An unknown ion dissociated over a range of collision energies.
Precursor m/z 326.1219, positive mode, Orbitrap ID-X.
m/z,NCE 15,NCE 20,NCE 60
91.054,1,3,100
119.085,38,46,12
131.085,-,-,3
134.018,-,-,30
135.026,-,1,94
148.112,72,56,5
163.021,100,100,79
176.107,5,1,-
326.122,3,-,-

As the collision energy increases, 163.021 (C9H7OS+) gives way to 91.054 (C7H7+) as the dominant ion.
- How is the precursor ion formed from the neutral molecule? [M+H]+
- Give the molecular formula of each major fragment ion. 163.021 C9H7OS+; 148.112 C10H14N+; 135.026 C8H7S+; 134.018 C8H6S+; 119.085 C9H11+; 91.054 C7H7+
- Formula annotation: C19H19NO2S
- Predicted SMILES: CCC(C(=O)NCc1cc(-c2ccoc2)cs1)c1ccccc1
